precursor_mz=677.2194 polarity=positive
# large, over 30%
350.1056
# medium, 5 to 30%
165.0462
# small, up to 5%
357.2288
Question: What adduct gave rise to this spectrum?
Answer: [2M+Na]+
Question: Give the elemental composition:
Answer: C16H17N5OS
Question: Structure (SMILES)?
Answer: Cc1nc(C(C)NC(=O)Nc2cnn(-c3ccccc3)c2)cs1
Question: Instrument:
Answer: Bruker timsTOF Pro 2
Question: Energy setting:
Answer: stepped 20/40/60 eV
Question: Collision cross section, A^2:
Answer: 259.7
